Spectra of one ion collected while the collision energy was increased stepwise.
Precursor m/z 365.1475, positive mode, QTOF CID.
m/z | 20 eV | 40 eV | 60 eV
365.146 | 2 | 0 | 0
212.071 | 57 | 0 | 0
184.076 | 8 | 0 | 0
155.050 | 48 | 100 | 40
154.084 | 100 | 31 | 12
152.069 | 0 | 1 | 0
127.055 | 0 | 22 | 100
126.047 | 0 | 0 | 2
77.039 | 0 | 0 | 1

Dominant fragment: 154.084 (C6H11F3N+) at low energy, 127.055 (C10H7+) at high energy.
adduct	[M+H]+
formula	C19H19F3N2O2
smiles	O=C(NCC(=O)N1CCCC(C(F)(F)F)C1)c1ccc2ccccc2c1
